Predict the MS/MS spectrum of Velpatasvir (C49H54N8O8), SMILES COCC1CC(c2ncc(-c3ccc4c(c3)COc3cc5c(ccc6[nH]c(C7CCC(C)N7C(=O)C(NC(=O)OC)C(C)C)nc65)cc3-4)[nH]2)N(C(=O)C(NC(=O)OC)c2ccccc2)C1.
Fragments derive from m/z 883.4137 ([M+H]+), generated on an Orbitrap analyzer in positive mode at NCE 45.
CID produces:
**Strong (over 30%)** 82.0648 [C5H8N+] / 114.0912 [C6H12NO+] / 164.0706 [C9H10NO2+]
